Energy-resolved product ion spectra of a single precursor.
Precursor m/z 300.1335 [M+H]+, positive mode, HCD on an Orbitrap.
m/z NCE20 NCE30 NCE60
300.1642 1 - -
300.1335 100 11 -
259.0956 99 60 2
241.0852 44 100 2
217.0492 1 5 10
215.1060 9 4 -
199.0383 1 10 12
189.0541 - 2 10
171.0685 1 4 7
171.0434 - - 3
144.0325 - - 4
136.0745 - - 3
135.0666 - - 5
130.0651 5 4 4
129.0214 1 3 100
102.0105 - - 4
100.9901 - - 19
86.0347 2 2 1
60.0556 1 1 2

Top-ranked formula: C11H18ClN7O
Report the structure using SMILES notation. c1(Cl)nc(C(=O)N=C(N)N)c(N)nc1N(CC)C(C)C
Proper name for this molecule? EIPA
